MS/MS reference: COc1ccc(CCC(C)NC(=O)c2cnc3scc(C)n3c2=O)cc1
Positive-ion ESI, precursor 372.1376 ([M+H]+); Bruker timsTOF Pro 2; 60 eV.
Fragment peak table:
(70.9961,3.1) (98.0065,7.5) (121.0655,10.4) [C8H9O+] (125.0176,100.0) [C5H5N2S+] (193.0073,12.8) [C8H5N2O2S+]
